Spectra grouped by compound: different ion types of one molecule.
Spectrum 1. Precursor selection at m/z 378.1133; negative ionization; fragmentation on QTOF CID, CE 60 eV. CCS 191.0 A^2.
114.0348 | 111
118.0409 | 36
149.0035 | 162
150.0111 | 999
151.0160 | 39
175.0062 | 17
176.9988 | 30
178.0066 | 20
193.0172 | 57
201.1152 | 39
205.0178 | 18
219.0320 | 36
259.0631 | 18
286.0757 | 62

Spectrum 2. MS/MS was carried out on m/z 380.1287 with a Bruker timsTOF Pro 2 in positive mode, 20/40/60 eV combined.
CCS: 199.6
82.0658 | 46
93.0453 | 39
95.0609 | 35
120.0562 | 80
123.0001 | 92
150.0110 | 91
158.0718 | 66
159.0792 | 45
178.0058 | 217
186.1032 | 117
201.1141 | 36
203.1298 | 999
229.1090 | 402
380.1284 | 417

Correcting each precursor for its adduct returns 379.1206 from 378.1133 as [M-H]-, 379.1214 from 380.1287 as [M+H]+.
FORMULA: C20H18ClN5O
FRAGMENTS: from the [M+H]+ precursor, 229.1090 C12H13N4O+; 203.1298 C11H15N4+; 186.1032 C11H12N3+; 178.0058 C9H5ClNO+; 150.0110 C8H5ClN+
NAME: 5-chloro-2-(4-{[1,2,4]triazolo[4,3-a]pyridin-3-yl}piperidine-1-carbonyl)-1H-indole
SMILES: O=C(c1cc2cc(Cl)ccc2[nH]1)N1CCC(c2nnc3ccccn23)CC1
